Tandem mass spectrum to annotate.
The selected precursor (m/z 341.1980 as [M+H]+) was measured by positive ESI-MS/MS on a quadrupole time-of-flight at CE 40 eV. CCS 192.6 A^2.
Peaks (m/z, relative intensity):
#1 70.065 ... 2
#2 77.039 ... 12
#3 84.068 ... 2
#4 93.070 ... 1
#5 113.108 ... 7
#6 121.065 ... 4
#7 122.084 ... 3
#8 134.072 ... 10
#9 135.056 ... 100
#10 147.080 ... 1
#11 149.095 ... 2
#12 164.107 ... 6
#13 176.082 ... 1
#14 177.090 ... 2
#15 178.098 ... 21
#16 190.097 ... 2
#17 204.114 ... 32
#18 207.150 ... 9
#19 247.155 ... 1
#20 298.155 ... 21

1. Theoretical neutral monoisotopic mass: 340.1899
2. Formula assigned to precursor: C19H25N4O2+
3. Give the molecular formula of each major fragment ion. 298.155 C17H20N3O2+; 207.150 C12H19N2O+; 204.114 C11H14N3O+; 178.098 C9H12N3O+; 135.056 C7H7N2O+; 134.072 C7H8N3+; 113.108 C6H13N2+; 77.039 C6H5+
4. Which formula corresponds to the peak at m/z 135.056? C7H7N2O+
5. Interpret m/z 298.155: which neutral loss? C2H5N
6. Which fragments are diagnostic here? 77.039 = phenyl
7. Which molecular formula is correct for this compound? C19H24N4O2
8. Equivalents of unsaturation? 10
9. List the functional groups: amide; tertiary amine; benzene ring; piperazine; pyrazole
10. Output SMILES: O=C(c1cc(C2CC2)[nH]n1)N1CCN(CCOc2ccccc2)CC1
